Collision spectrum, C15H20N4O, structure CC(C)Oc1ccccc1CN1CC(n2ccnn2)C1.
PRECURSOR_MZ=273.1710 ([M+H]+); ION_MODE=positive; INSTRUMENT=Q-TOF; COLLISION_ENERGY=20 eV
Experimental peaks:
149.0965   100 = C10H13O+
107.0495   75 = C7H7O+
273.1719   7 = C15H21N4O+
218.1294   6
Ion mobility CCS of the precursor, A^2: 164.4
